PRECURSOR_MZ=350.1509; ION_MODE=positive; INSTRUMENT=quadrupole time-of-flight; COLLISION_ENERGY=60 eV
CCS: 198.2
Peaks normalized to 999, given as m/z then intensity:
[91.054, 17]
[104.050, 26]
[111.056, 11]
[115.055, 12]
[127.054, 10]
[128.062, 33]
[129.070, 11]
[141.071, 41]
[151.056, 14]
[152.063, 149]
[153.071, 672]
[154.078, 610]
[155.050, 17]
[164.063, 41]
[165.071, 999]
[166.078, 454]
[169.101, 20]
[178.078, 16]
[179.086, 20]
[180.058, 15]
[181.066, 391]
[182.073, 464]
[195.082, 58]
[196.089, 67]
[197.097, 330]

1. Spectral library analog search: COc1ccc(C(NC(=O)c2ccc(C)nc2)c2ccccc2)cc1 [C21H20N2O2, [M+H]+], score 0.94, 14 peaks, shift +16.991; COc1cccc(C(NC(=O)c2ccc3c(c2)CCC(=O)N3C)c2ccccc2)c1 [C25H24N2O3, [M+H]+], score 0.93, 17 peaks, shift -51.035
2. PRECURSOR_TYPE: [M+H]+
3. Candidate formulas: C20H19N3O3 (+2.8 ppm), C18H21F2N3S (+3.4 ppm), C15H20ClN7O (+5.3 ppm), C15H17F2N7O (-7.6 ppm), C17H21ClFN5 (-9.5 ppm); 64 CHNOPSFCl formulas within 10 ppm
4. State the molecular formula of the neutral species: C20H19N3O3
5. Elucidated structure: O=c1ccc(C(=O)NC(c2ccccc2)c2ccc(OC)cc2)nn1C
